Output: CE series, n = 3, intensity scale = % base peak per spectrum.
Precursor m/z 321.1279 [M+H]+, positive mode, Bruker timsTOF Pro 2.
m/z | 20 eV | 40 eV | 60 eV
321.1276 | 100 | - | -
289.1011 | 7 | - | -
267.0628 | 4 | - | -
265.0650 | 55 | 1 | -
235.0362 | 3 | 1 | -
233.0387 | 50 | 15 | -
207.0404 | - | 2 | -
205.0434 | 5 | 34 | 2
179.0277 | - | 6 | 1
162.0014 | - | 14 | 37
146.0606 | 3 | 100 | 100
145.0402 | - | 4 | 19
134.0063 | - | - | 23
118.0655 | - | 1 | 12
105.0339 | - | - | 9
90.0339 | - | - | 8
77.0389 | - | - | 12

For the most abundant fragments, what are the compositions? 265.0650 C12H13N2O3S+, 233.0387 C11H9N2O2S+, 205.0434 C10H9N2OS+, 162.0014 C8H4NOS+, 145.0402 C8H5N2O+, 77.0389 C6H5+. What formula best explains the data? C16H20N2O3S. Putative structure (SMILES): COC(=O)C(C)Sc1nc2ccccc2c(=O)n1CC(C)C.
